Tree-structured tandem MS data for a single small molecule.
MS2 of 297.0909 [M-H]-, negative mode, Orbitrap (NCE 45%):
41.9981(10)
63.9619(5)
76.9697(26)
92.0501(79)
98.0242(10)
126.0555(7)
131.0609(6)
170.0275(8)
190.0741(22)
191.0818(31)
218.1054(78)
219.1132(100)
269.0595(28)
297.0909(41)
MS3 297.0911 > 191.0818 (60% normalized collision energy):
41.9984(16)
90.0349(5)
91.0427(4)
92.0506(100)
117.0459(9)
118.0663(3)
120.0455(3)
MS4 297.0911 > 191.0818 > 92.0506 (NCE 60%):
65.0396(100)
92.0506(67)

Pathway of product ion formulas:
C13H17N2O4S- -(C3H6O2S)-> C10H11N2O2- -(C4H5NO2)-> C6H6N-
{"formula": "C13H18N2O4S", "smiles": "CS(=O)(=O)Nc1ccc(C(=O)NCC2(O)CCC2)cc1"}
